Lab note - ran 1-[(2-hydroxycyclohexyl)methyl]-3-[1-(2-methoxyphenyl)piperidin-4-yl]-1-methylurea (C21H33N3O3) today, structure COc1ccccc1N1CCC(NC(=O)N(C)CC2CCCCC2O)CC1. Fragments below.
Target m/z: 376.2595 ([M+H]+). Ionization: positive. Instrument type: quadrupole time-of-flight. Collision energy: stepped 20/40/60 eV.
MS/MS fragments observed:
#Ion m/z,intensity
233.129,1000
190.124,220
376.261,201
144.139,129
136.077,81
162.092,60
188.108,38
134.061,31
Collision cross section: 194.7
